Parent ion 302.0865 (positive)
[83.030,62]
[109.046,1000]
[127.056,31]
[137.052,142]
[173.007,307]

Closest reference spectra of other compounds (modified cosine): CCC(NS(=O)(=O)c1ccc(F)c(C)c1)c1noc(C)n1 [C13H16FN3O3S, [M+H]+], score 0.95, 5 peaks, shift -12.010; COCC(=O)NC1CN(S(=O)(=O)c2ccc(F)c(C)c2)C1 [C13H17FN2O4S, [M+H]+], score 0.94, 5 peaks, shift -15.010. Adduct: [M+H]+. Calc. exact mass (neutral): 301.0784. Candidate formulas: C10H17F2NO5S (-1.1 ppm), C15H18Cl2FN (-2.7 ppm), C13H16FNO4S (+2.7 ppm), C13H17ClFN3S (-7.8 ppm); 42 CHNOPSFCl formulas within 10 ppm. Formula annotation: C13H16FNO4S. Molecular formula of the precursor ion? C13H17FNO4S+. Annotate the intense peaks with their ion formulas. 173.007 C7H6FO2S+, 137.052 C4H11NO2S+, 109.046 C7H6F+. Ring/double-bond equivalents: 6. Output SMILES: Cc1cc(S(=O)(=O)N(CC(=O)O)C2CCC2)ccc1F. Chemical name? 2-(N-cyclobutyl-4-fluoro-3-methylbenzenesulfonamido)acetic acid. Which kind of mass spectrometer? Bruker timsTOF Pro 2. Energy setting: 40 eV. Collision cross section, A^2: 168.4.
